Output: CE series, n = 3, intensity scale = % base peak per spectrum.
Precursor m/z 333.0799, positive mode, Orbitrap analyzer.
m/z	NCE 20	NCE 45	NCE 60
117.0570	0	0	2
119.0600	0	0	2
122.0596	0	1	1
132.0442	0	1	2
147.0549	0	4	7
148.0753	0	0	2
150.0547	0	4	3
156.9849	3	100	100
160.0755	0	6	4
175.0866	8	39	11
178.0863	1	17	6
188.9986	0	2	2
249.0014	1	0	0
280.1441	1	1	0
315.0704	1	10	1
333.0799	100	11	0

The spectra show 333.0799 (C17H15ClFN2O2+) as the strongest signal at low energy, with 156.9849 (C7H3ClFO+) taking its place at high energy.
1. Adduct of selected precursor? [M+H]+
2. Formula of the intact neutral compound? C17H14ClFN2O2
3. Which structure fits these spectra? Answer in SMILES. CCN1C(=O)Cc2cc(NC(=O)c3c(F)cccc3Cl)ccc21
